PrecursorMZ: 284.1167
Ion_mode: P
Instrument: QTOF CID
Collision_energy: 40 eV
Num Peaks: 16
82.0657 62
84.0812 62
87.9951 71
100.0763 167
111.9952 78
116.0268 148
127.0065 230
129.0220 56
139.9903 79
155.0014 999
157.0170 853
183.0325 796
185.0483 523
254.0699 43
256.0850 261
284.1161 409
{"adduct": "[M+H]+", "precursor_ion": "C13H19ClN3O2+", "formula": "C13H18ClN3O2", "smiles": "CCNc1ncc(C(=O)N2CCCC(O)C2)cc1Cl", "name": "1-[5-chloro-6-(ethylamino)pyridine-3-carbonyl]piperidin-3-ol"}
